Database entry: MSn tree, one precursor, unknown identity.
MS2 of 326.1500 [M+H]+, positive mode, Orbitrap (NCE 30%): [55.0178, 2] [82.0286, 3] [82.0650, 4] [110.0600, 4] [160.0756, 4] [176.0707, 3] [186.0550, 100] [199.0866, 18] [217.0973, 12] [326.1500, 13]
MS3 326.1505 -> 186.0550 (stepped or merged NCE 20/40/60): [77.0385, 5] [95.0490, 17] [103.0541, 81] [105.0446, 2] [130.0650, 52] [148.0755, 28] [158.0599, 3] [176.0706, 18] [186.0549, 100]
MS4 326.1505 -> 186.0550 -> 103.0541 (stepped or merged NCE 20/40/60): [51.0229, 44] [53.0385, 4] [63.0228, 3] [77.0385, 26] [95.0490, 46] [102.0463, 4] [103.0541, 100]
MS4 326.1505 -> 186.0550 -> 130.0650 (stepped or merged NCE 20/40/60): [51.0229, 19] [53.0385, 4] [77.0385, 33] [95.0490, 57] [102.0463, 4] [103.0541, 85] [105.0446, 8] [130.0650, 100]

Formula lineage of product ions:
C18H20N3O3+ -(C7H12N2O)-> C11H8NO2+ -(C2O2)-> C9H8N+
1. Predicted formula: C18H19N3O3
2. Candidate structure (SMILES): CCc1nocc1CN(C)C(=O)c1ccc2c(C)cc(=O)[nH]c2c1
